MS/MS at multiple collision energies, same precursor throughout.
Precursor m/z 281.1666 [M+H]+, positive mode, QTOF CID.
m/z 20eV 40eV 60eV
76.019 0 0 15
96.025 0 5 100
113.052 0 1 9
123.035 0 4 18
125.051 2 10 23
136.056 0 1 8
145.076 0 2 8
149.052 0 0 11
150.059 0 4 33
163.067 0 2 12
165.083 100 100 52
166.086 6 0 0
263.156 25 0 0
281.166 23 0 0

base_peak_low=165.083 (C9H10FN2+); base_peak_high=96.025 (C5H3FN+)
Q: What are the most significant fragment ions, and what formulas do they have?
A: 263.156 C15H20FN2O+, 165.083 C9H10FN2+, 163.067 C9H8FN2+, 150.059 C8H7FN2+, 149.052 C8H6FN2+, 125.051 C6H6FN2+, 123.035 C6H4FN2+, 96.025 C5H3FN+
Q: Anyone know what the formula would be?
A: C15H21FN2O2
Q: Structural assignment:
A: CC1(O)CCOCC1C1CCCN1c1ncccc1F
